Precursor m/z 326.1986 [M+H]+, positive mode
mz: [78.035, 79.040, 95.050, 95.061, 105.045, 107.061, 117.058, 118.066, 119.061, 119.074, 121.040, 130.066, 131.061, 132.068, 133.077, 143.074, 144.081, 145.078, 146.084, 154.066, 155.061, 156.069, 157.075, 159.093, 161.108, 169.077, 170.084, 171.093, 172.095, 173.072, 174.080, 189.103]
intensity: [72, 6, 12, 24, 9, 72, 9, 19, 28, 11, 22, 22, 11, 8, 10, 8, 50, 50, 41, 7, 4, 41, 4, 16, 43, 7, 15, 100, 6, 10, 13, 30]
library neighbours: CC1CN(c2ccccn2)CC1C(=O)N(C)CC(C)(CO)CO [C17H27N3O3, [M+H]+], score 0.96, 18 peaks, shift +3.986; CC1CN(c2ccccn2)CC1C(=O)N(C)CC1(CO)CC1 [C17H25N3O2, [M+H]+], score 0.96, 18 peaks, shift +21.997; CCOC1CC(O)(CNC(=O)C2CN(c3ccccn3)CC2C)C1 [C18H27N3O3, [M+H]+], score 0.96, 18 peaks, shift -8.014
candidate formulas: C15H32FNOS2 (+1.2 ppm), C18H23N5O (+3.3 ppm), C16H33Cl2NO (-8.0 ppm), C15H29F2NO2S (+8.0 ppm); 19 CHNOPSFCl formulas within 10 ppm
formula: C18H23N5O
fragments: 171.093 C11H11N2+; 107.061 C6H7N2+; 78.035 C5H4N+
rdbe: 10
smiles: O=C(C1CN(c2ccccn2)CC1C)N(C)CCc1cnccn1
instrument: Bruker timsTOF Pro 2
collision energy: 60 eV
ccs: 169.8
